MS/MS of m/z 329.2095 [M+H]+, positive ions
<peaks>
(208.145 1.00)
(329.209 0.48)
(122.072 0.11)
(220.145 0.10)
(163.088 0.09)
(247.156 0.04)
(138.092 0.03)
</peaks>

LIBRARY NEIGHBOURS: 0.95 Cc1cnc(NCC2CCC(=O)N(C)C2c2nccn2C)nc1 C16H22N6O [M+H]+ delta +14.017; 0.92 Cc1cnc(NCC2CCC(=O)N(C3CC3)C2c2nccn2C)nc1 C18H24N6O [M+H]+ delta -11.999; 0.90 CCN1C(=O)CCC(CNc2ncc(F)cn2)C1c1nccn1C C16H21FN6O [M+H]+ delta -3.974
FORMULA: C17H24N6O
FRAGMENTS: 247.156 C13H19N4O+, 220.145 C12H18N3O+, 208.145 C11H18N3O+, 163.088 C9H11N2O+, 122.072 C6H8N3+
GROUPS: lactam; imidazole; pyrimidine
SMILES: C1(CNc2ncc(C)cn2)CCC(=O)N(CC)C1c1nccn1C
NAME: (5R,6S)-1-ethyl-6-(1-methyl-1H-imidazol-2-yl)-5-{[(5-methylpyrimidin-2-yl)amino]methyl}piperidin-2-one
INSTRUMENT: Bruker timsTOF Pro 2
COLLISION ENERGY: 20 eV
CCS: 176.1
